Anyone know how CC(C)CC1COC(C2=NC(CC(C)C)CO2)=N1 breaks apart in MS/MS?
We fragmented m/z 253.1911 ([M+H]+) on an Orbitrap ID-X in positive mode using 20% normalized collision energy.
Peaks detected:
**+++ (above 30% of base peak)** 253.191 [C14H25N2O2+]
**++ (5-30%)** 55.054 [C4H7+],83.085 [C6H11+],153.102 [C8H13N2O+]
**+ (below 5%)** 225.196 [C13H25N2O+]
